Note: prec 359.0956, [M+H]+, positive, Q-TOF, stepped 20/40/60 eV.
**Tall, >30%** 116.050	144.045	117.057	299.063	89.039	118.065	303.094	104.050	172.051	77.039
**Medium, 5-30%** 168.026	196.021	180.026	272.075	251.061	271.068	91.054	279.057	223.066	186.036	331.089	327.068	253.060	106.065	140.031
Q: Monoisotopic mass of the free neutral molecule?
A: 358.0877
Q: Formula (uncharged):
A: C17H12F2N4O3
Q: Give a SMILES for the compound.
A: COC(=O)c1cc(NC(=O)c2cn(-c3ccccc3)nn2)c(F)cc1F
